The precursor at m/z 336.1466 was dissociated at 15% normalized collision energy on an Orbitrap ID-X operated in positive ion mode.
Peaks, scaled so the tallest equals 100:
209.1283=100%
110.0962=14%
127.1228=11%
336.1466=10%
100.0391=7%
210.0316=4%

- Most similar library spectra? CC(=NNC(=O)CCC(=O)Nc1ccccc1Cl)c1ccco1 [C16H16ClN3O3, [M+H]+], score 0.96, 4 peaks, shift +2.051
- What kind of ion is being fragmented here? [M+H]+
- Candidate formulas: C13H20F3N5S (+0.5 ppm), C15H26FNO2S2 (+1.3 ppm), C17H22ClN3O2 (-2.2 ppm), C14H25NO6S (-2.8 ppm), C9H24Cl2FN7O (-3.0 ppm); 24 CHNOPSFCl formulas within 5 ppm
- Which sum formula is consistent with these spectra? C17H22ClN3O2
- What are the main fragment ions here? 209.1283 C11H17N2O2+; 127.1228 C7H15N2+; 110.0962 C7H12N+
- Top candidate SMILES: CCC1CCCC1=NNC(=O)CCC(=O)Nc1ccccc1Cl
